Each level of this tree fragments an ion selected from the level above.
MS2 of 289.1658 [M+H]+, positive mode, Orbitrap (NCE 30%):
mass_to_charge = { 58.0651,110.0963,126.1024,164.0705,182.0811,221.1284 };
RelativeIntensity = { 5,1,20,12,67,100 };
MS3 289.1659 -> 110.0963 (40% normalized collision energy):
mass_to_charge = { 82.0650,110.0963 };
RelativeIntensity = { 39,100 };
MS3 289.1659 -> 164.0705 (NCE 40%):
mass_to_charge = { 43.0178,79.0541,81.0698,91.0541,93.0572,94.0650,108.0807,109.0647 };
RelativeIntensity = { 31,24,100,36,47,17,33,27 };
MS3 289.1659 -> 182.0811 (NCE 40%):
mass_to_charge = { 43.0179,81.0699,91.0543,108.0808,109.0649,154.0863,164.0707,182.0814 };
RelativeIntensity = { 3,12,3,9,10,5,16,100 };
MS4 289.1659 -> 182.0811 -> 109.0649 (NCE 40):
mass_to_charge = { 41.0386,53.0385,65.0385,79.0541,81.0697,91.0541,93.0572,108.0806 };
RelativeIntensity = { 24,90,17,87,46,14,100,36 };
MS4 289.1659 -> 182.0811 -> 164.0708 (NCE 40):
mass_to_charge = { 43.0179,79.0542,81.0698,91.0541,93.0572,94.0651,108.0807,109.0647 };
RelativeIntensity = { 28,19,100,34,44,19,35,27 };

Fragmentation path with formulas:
C15H21N4O2+ -(C8H9N3O2)-> C7H12N+
C15H21N4O2+ -(C6H11N3)-> C9H10NO2+
1. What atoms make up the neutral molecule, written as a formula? C15H20N4O2
2. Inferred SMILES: N(C)(CCn1cccn1)C(=O)c1cc(C)c(CC)[nH]c1=O
